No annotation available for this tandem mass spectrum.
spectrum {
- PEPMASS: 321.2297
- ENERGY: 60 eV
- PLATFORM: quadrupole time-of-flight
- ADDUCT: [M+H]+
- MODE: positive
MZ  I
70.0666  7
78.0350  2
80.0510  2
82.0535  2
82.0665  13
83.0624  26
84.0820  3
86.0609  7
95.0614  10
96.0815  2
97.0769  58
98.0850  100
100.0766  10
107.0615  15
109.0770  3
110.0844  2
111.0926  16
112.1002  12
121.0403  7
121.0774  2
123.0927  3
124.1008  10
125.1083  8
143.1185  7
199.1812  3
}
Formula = C17H28N4O2
Smiles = CC(C)(C)C(O)CN1CCN(CC(=O)Nc2cccnc2)CC1
